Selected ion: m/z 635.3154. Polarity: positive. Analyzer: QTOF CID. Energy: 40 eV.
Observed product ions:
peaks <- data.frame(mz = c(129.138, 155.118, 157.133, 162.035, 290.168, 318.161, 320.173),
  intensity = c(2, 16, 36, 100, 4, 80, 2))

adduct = [2M+H]+
formula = C17H20FN3O2
smiles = CCCN1CCCN(C(=O)c2cc3c(F)cccc3[nH]2)CC1=O
